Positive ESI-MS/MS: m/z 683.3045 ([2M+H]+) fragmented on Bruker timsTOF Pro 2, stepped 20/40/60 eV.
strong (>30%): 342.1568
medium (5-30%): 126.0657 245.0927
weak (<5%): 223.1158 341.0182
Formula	C17H19N5O3
Precursor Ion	C34H39N10O6+
Smiles	CCn1cnnc1C1CN(C(=O)COc2ccc(C#N)cc2)CCO1
